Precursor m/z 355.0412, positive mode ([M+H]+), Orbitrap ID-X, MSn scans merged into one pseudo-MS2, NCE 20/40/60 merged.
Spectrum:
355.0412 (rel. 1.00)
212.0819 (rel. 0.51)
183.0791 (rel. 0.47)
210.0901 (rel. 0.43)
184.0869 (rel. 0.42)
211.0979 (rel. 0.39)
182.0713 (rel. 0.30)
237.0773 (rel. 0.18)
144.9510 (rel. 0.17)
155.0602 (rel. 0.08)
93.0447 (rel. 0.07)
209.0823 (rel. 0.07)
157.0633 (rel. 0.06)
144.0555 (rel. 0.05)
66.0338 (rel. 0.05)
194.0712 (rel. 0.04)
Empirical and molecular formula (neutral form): C17H11ClN4OS. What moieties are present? amide; benzene ring; pyridine; thiophene; imidazole; aryl chloride. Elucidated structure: O=C(Nc1ccc(-c2nc3ccncc3[nH]2)cc1)c1csc(Cl)c1.
